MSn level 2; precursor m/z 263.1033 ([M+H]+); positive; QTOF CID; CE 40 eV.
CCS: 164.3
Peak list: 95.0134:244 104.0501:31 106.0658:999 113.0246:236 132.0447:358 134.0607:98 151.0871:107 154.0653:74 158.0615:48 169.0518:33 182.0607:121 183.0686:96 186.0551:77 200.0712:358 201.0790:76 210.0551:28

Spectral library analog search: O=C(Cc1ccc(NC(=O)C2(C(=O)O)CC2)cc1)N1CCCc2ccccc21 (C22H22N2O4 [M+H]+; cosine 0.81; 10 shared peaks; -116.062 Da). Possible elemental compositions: C13H14N2O4 (+2.5 ppm), C11H19FN2S2 (-5.1 ppm), C8H14F4N2O3 (+7.5 ppm); 22 CHNOPSFCl formulas within 10 ppm. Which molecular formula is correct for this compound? C13H14N2O4. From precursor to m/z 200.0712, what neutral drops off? CH5NO2. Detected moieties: carboxylic acid, amide, benzene ring. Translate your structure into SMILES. NC(=O)Cc1ccc(NC(=O)C2(C(=O)O)CC2)cc1.
